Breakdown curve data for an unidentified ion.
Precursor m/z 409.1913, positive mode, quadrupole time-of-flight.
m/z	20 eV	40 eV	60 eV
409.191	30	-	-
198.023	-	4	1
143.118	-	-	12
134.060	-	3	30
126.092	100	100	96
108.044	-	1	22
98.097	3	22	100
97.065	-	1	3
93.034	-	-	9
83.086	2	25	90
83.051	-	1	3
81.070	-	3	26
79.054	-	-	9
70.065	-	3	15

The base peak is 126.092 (C7H12NO+) when the collision energy is low and 98.097 (C6H12N+) when it is high.
Q: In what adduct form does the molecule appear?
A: [M+H]+
Q: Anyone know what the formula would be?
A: C19H28N4O4S
Q: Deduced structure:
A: CC(=O)Nc1ccc(S(=O)(=O)N2CCN(C(=O)N3CCCCCC3)CC2)cc1
